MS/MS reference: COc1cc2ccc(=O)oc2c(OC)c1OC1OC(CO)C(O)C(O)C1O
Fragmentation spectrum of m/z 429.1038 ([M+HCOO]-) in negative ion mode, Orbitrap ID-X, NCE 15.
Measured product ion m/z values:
strong (>30%): 221.0446
medium (5-30%): 44.9978
weak (<5%): 207.0504
